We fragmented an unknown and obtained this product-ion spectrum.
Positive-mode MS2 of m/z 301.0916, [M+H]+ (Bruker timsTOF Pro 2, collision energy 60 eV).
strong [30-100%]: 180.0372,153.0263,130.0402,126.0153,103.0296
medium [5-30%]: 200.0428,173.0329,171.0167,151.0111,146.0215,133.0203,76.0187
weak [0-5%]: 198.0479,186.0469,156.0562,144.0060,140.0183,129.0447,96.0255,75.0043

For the [M+H]+ case the neutral comes to 301.0916 - 1.0073 = 300.0843 Da.
Even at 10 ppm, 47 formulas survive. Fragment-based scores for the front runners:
C12H11F3N4O2 +3.0 ppm, 100%
C10H8N10O2 +3.8 ppm, 97%
C10H16N6OS2 +5.4 ppm, 96%
Fragments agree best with C12H11F3N4O2, which has 8 rings plus double bonds and a +3.0 ppm error.
Top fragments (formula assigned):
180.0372 C8H4F2N3+, loss of C4H8FNO2
153.0263 C7H3F2N2+, loss of C5H9FN2O2
130.0402 C7H4N3+, loss of C5H8F3NO2
126.0153 C6H2F2N+, loss of C6H10FN3O2
103.0296 C6H3N2+, loss of C6H9F3N2O2
Hence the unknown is N#Cc1ccc(C(F)(F)F)nc1N1CC(OCC(N)=O)C1, corresponding to C12H11F3N4O2.
